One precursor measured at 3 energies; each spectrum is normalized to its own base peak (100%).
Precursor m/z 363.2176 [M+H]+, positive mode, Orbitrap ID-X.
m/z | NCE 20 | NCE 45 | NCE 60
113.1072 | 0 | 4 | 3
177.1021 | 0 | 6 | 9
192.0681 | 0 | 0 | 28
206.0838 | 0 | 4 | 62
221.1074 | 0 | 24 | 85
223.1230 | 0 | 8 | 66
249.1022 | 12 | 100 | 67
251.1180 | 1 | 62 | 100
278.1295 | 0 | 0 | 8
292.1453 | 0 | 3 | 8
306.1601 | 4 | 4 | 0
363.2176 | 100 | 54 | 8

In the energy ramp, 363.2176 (C22H27N4O+) starts as the base peak and 251.1180 (C16H15N2O+) ends as it.
MS2 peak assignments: 251.1180 C16H15N2O+; 249.1022 C16H13N2O+; 223.1230 C15H15N2+; 221.1074 C15H13N2+; 206.0838 C14H10N2+; 192.0681 C13H8N2+
Determine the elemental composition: C22H26N4O
Tentative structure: CCc1ccc(-c2cn3cc(C(=O)N4CCCN(C)CC4)ccc3n2)cc1
Compound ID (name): 1-[2-(4-ETHYLPHENYL)IMIDAZO[1,2-A]PYRIDINE-6-CARBONYL]-4-METHYL-1,4-DIAZEPANE
